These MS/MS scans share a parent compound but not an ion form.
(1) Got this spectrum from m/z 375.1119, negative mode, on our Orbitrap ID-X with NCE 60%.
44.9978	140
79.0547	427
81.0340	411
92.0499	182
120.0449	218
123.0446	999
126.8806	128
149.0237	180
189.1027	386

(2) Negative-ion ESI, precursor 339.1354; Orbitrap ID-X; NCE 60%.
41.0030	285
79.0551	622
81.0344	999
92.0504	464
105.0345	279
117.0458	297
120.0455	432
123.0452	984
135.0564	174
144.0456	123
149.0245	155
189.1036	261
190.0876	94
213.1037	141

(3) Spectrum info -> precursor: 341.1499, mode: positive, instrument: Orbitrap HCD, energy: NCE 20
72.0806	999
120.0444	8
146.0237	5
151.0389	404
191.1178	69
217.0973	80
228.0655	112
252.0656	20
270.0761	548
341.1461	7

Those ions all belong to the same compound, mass 340.1425 from 375.1119 as [M+Cl]-, 340.1427 from 339.1354 as [M-H]-, 340.1426 from 341.1499 as [M+H]+.
{"formula": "C19H20N2O4", "fragments": "from the [M-H]- precursor, 123.0452 C7H7O2-, 120.0455 C7H6NO-, 92.0504 C6H6N-, 81.0344 C5H5O-, 79.0551 C6H7-", "smiles": "Cc1cc(=O)oc(C)c1C(=O)Nc1ccccc1C(=O)N1CCCC1"}
